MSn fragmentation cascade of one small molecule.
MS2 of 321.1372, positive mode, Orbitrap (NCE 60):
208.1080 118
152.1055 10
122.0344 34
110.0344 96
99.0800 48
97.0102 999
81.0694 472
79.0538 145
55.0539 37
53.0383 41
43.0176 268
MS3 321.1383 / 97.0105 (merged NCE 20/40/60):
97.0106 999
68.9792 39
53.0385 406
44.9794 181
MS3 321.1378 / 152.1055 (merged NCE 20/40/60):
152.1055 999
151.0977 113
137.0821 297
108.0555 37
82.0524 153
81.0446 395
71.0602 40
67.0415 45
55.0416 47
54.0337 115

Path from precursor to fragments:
C15H21N4O2S+, minus C10H16N4O2 gives C5H5S+
C15H21N4O2S+, minus C8H9O2S gives C7H12N4+
1. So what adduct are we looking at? [M+H]+
2. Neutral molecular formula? C15H20N4O2S
3. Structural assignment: c1(CNC(=O)Nc2cnn(CC3CCCCO3)c2)cccs1
